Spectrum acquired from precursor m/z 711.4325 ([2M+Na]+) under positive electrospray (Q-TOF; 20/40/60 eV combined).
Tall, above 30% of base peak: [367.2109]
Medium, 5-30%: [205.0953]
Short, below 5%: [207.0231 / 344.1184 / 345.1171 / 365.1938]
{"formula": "C19H28N4O2", "fragments": "367.2109 C19H28N4NaO2+, 205.0953 C9H14N2NaO2+", "smiles": "O=C(NCCNC(=O)C1CCCC1)NC1CCN(c2ccccc2)C1"}
